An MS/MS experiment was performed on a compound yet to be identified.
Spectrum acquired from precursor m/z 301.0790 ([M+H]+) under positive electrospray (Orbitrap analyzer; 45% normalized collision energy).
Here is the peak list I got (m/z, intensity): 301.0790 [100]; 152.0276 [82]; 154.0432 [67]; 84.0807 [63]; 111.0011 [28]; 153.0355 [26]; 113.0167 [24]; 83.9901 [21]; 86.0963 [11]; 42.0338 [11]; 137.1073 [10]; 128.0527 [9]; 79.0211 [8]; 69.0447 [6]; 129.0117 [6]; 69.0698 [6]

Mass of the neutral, [M+H]+ basis: 301.0790 - 1.0073 = 300.0717 Da
At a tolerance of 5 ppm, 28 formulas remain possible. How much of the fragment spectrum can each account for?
C9H10F2N8S 0.0 ppm, 91%
C11H16N4O2S2 +0.9 ppm, 100%
C8H12ClF3N6O +1.3 ppm, 88%
C10H18ClFN2O3S +2.2 ppm, 93%
C9H18FN2O4PS +2.8 ppm, 93%
The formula C11H16N4O2S2 best accounts for the observed fragments, at +0.9 ppm and RDBE 6.
Going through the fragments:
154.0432 C6H8N3S+, loss of C5H9NO2S
153.0355 C6H7N3S+, loss of C5H10NO2S
152.0276 C6H6N3S+, loss of C5H11NO2S
84.0807 C5H10N+, loss of C6H7N3O2S2; tetrahydropyridinium (piperidine type)
83.9901 C3H2NS+, loss of C8H15N3O2S
Portions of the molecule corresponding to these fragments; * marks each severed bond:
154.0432 *c1c(C)nc2sc(C)nn12
153.0355 *c1c(C)nc2sc(C)nn12
152.0276 *c1c(C)nc2sc(C)nn12
84.0807 *N1CCCCC1
Result: 1-({2,6-DIMETHYLIMIDAZO[2,1-B][1,3,4]THIADIAZOL-5-YL}SULFONYL)PIPERIDINE | C11H16N4O2S2 | Cc1nn2c(S(=O)(=O)N3CCCCC3)c(C)nc2s1
